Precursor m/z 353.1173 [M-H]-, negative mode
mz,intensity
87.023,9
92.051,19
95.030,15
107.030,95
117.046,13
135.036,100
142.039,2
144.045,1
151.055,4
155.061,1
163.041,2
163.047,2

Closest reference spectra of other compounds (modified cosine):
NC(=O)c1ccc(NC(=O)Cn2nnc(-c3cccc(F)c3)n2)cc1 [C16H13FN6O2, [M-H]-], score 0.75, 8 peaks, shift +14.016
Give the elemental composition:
C17H15FN6O2
Fragment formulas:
117.046 C7H5N2-; 95.030 C6H4F-; 92.051 C6H6N-; 87.023 C7H3-
Functional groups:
amide; benzene ring; aryl fluoride
Structure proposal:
CC(C(=O)Nc1ccc(C(N)=O)cc1)n1nnc(-c2ccc(F)cc2)n1
Which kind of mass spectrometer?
Bruker timsTOF Pro 2
CE:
60 eV
CCS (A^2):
190.8
